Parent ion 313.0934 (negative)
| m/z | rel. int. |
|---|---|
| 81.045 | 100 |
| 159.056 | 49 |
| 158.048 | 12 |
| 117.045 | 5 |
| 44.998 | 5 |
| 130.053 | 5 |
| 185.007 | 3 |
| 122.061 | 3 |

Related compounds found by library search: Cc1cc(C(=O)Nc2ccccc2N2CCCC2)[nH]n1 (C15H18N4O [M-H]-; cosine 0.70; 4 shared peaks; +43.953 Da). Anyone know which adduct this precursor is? [M+HCOO]-. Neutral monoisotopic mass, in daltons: 268.0960. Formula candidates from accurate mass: C9H12F4N4O (+1.8 ppm), C14H12N4O2 (-3.1 ppm), C6H14ClFN8O (-4.2 ppm); 10 CHNOPSFCl formulas within 5 ppm. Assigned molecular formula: C14H12N4O2. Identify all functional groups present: amide; benzene ring; pyrazole. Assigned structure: Cc1[nH]ncc1C(=O)Nc1cccc(-c2cnco2)c1. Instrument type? Orbitrap ID-X. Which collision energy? NCE 60.
